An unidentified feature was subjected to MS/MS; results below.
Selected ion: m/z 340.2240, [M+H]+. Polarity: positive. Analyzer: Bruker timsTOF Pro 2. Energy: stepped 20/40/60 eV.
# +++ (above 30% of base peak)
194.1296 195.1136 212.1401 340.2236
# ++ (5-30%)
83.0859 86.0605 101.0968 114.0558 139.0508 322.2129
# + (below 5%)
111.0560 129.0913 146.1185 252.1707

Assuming [M+H]+, what neutral mass results? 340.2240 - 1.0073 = 339.2167 Da.
The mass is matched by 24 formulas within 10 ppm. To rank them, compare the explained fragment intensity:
C17H29N3O4 +2.7 ppm, 100%
C15H26FN7O -4.6 ppm, 92%
C17H29F4NO -5.3 ppm, 67%
C16H32F2NO2P +8.4 ppm, 66%
m/z 146.1185 is explained by C17H29N3O4 as C7H16NO2+; no subformula of C15H26FN7O matches it.
Fragments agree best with C17H29N3O4, which has 5 rings plus double bonds and a +2.7 ppm error.
Observed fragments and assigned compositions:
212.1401 C10H18N3O2+, loss of C7H12O2
195.1136 C10H15N2O2+, loss of C7H15NO2
194.1296 C10H16N3O+, loss of C7H14O3
139.0508 C6H7N2O2+, loss of C11H23NO2
101.0968 C6H13O+, loss of C11H17N3O3
86.0605 C4H8NO+, loss of C13H22N2O3
83.0859 C6H11+, loss of C11H19N3O4
What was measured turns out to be CC(C)(C)c1noc(CCCC(=O)NC(C)(C)C(C)(C)C(=O)O)n1, i.e. C17H29N3O4.
